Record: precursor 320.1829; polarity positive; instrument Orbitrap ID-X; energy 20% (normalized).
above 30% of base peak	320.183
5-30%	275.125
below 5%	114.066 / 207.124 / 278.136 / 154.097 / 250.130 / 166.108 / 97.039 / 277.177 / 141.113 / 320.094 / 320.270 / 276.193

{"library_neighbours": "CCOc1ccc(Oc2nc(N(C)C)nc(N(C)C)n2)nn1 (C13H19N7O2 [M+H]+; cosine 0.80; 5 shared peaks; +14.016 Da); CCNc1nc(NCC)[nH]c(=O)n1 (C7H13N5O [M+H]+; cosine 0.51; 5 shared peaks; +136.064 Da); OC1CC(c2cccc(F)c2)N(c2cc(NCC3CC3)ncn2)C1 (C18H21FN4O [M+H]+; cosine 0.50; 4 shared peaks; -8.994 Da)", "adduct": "[M+H]+", "candidate_formulas": "C14H21N7O2 (-0.2 ppm), C9H24F3N7S (-3.1 ppm), C13H25N3O6 (+4.0 ppm); 11 CHNOPSFCl formulas within 5 ppm", "formula": "C14H21N7O2", "fragments": "275.125 C12H15N6O2+", "smiles": "CCCOc1ccc(Oc2nc(NCC)nc(N(C)C)n2)nn1", "name": "4-N-ethyl-2-N,2-N-dimethyl-6-(6-propoxypyridazin-3-yl)oxy-1,3,5-triazine-2,4-diamine"}
